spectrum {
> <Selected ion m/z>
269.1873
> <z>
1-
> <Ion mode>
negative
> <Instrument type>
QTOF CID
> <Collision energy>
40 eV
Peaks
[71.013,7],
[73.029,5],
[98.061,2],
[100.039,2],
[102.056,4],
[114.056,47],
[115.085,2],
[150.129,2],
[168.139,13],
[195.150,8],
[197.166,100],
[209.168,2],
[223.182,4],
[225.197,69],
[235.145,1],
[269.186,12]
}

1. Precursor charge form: [M-H]-
2. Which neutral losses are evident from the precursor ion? CO2 (carbon dioxide) to 225.197
3. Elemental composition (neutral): C14H26N2O3
4. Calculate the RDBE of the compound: 3
5. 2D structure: CC1CCCC(NC(=O)CN(C)C(C)C(=O)O)C1C
